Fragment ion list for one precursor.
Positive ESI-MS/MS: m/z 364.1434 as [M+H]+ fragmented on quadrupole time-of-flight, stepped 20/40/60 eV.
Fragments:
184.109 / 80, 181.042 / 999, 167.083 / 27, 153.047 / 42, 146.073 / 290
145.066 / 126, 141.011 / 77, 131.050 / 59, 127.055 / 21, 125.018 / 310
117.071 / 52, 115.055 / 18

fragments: 181.042 C10H10ClO+; 145.066 C10H9O+; 125.018 C7H6Cl+
formula: C18H22ClN3O3
rdbe: 9
smiles: CC(C)c1noc(CCC(=O)NC2CCCOc3cc(Cl)ccc32)n1
